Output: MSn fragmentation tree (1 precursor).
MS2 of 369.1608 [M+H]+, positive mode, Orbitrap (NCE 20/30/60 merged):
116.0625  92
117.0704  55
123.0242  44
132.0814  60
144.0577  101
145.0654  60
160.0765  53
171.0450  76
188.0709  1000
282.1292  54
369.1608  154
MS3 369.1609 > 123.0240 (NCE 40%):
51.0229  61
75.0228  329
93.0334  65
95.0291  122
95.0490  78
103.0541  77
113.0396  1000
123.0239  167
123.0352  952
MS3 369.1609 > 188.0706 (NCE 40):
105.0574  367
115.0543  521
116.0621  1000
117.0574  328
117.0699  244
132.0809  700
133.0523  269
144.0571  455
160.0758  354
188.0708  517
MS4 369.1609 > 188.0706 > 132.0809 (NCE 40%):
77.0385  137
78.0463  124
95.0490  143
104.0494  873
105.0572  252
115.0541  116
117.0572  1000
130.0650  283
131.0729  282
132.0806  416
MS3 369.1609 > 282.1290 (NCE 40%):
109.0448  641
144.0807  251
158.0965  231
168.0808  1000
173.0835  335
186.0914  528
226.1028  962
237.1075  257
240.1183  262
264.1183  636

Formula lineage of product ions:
C21H22FN2O3+ -(C14H18N2O2)-> C7H4FO+
C21H22FN2O3+ -(C10H12FNO)-> C11H10NO2+ -(C2O2)-> C9H10N+
C21H22FN2O3+ -(C3H5NO2)-> C18H17FNO+
{"formula": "C21H21FN2O3", "smiles": "O=C1CCCc2cc(C(=O)N3CCOC(c4ccc(F)cc4)C3)ccc2N1"}
